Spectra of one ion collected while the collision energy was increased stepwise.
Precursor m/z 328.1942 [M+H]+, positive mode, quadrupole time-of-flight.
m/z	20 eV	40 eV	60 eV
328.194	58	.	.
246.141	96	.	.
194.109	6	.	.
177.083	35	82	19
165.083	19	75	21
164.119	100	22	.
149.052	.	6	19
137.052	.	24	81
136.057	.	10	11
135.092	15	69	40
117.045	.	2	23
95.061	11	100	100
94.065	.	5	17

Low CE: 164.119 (C9H14N3+) most intense. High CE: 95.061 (C5H7N2+) most intense.
Fragments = 246.141 C14H17FN3+; 177.083 C10H10FN2+; 165.083 C9H10FN2+; 164.119 C9H14N3+; 149.052 C8H6FN2+; 137.052 C7H6FN2+; 135.092 C8H11N2+; 117.045 C7H5N2+
Formula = C18H22FN5
Smiles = CCn1c(CN2CCCC2c2cnn(C)c2)nc2c(F)cccc21
Name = 1-ethyl-4-fluoro-2-{[2-(1-methyl-1H-pyrazol-4-yl)pyrrolidin-1-yl]methyl}-1H-1,3-benzodiazole
